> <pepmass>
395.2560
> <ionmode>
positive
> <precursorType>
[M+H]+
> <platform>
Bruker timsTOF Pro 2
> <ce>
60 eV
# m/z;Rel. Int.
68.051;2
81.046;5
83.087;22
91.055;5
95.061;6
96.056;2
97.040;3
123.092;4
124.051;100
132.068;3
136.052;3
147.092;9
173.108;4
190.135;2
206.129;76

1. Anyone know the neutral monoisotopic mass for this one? 394.2481
2. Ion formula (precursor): C22H31N6O+
3. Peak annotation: 206.129 C11H16N3O+, 124.051 C5H6N3O+, 83.087 C6H11+
4. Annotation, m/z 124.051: C5H6N3O+
5. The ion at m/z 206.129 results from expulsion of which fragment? C11H15N3
6. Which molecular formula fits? C22H30N6O
7. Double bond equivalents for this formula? 11
8. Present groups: urea; pyrrolidine; pyrazole
9. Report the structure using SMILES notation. N(C(=O)N1C2C=C(c3ccnn3C)CC1CC2)c1cn(C)nc1C1CCCCC1
